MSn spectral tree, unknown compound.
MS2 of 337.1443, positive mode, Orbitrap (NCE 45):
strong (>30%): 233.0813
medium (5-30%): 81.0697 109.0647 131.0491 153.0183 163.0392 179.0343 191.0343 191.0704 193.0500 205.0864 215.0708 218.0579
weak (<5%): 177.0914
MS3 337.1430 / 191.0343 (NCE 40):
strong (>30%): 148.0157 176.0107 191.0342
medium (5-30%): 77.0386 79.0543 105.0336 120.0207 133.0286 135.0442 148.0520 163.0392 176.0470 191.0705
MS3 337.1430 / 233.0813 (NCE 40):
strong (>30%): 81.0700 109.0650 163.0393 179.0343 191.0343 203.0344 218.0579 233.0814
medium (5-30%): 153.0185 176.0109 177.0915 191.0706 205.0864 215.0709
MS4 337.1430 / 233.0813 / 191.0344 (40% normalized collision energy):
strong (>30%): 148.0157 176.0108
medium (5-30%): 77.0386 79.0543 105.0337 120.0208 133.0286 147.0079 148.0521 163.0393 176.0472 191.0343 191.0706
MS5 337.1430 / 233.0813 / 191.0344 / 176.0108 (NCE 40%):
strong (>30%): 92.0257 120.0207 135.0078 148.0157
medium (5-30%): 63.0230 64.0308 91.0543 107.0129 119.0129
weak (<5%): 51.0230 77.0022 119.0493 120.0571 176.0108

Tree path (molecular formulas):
C21H21O4+, minus C11H14 gives C10H7O4+
C21H21O4+, minus C8H8 gives C13H13O4+, minus C3H6 gives C10H7O4+, minus CH3 gives C9H4O4+
Q: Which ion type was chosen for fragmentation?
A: [M+H]+
Q: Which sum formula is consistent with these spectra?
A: C21H20O4
Q: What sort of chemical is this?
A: Phenylpropanoids and polyketides > Flavonoids > Pyranoflavonoids
Q: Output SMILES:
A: O1c2c(c(OC)cc3c2C2C(O3)C2(C)C)C(=O)CC1c1ccccc1
